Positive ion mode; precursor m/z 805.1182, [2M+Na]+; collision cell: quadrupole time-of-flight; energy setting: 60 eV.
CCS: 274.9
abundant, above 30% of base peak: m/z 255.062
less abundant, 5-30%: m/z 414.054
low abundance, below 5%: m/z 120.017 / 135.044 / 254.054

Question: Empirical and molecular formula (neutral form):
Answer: C17H14FN3O5S
Question: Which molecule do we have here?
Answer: 5-amino-1-(4-fluorobenzenesulfonyl)-1H-pyrazol-3-yl 3-methoxybenzoate
Question: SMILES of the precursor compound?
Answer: COc1cccc(C(=O)Oc2cc(N)n(S(=O)(=O)c3ccc(F)cc3)n2)c1
